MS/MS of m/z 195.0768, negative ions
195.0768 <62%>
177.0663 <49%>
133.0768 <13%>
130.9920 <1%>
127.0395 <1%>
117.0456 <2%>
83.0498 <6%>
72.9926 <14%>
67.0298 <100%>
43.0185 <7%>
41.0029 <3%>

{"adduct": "[M-H]-", "neutral_mass": "196.0848", "formula": "C9H12N2O3", "fragments": "177.0663 C9H9N2O2-; 133.0768 C8H9N2-; 72.9926 C2HO3-; 67.0298 C3H3N2-; 43.0185 C2H3O-", "neutral_losses": "H2O (water) to 177.0663", "smiles": "O=C(O)C1CCC(Cn2ccnc2)O1", "instrument": "Orbitrap ID-X, MSn scans merged into one pseudo-MS2", "collision_energy": "NCE 20/30/40/60 merged"}
